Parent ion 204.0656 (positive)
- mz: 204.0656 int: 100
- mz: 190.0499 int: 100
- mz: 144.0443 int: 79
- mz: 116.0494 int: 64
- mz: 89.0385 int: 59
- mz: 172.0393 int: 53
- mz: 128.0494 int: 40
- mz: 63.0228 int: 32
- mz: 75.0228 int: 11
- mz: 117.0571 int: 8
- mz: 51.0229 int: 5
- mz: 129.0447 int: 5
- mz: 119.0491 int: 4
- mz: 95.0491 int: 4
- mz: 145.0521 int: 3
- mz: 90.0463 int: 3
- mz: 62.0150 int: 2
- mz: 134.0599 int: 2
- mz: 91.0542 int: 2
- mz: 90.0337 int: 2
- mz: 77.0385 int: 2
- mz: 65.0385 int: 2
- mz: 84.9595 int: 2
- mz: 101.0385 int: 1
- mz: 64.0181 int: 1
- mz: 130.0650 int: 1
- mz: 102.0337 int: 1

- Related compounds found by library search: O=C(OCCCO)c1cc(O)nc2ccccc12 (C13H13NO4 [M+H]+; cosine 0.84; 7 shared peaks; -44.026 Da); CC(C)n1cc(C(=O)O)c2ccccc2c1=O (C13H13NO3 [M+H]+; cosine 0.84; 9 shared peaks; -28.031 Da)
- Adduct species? [M+H]+
- What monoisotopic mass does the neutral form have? 203.0582
- Give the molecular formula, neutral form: C11H9NO3
- Which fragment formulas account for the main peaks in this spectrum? 190.0499 C10H8NO3+; 172.0393 C10H6NO2+; 145.0521 C9H7NO+; 144.0443 C9H6NO+; 128.0494 C9H6N+; 117.0571 C8H7N+; 116.0494 C8H6N+
- Assigned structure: COc1c(C(=O)O)cnc2ccccc12
- MS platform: Orbitrap ID-X, MSn scans merged into one pseudo-MS2
- CE: stepped or merged NCE 20/40/45/60
